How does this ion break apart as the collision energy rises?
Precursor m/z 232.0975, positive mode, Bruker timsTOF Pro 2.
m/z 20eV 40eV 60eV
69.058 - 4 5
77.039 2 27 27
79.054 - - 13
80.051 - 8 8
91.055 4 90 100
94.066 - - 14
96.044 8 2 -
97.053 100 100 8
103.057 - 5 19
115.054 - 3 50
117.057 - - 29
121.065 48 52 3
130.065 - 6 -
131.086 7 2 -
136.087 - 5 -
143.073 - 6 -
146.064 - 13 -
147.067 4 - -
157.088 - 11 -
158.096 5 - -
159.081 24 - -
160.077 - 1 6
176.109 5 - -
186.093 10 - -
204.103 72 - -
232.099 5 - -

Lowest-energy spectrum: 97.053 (C5H7NO+) on top. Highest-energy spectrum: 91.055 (C7H7+) on top.
adduct: [M+H-H2O]+
fragments: 204.103 C12H14NO2+, 121.065 C8H9O+, 117.057 C8H7N+, 115.054 C9H7+, 97.053 C5H7NO+, 91.055 C7H7+, 79.054 C6H7+, 77.039 C6H5+
formula: C13H15NO4
smiles: Cc1ccccc1OCC(=O)NC1(C(=O)O)CC1
